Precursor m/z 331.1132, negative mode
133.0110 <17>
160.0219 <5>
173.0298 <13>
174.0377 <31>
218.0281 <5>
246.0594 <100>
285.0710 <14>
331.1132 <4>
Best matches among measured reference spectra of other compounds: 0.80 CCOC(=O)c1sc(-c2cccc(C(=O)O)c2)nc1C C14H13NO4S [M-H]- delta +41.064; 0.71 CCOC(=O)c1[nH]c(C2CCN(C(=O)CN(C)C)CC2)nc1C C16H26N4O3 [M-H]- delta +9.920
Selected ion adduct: [M-H]-
Which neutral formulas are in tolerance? C7H16ClF3N10 (+1.4 ppm), C14H27ClF2S2 (-1.8 ppm), C14H18F6O2 (-1.9 ppm), C17H20N2O3S (+3.0 ppm), C13H20N2O8 (-4.5 ppm); 34 CHNOPSFCl formulas within 5 ppm
Chemical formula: C17H20N2O3S
Top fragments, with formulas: 285.0710 C15H13N2O2S-, 246.0594 C13H12NO2S-, 218.0281 C11H8NO2S-, 174.0377 C10H8NS-, 173.0298 C10H7NS-
What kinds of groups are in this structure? ester, urea, benzene ring, thiophene
2D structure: CCCNC(=O)Nc1cc(-c2ccccc2)sc1C(=O)OCC
Which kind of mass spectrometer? Orbitrap ID-X
CE: NCE 20/30/60 merged
